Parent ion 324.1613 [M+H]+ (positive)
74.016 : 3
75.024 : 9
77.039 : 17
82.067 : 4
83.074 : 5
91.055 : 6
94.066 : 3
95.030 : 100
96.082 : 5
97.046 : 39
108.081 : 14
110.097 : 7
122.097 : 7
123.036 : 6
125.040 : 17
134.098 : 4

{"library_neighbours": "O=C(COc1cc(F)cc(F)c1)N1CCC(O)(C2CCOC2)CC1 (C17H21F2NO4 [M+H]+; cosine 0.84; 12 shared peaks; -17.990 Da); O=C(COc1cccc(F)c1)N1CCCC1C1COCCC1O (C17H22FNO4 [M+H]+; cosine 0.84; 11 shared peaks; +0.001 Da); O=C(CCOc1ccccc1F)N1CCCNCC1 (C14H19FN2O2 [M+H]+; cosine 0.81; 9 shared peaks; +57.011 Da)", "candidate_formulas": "C17H22FNO4 (+2.3 ppm), C8H21F4N7S (+7.7 ppm), C12H20F3N5O2 (-8.9 ppm), C14H22N5O2P (+9.0 ppm); 31 CHNOPSFCl formulas within 10 ppm", "formula": "C17H22FNO4", "smiles": "O=C(COc1ccc(F)cc1)N1CCCC1C1COCCC1O", "instrument": "Bruker timsTOF Pro 2", "collision_energy": "60 eV", "ccs": "175.0"}
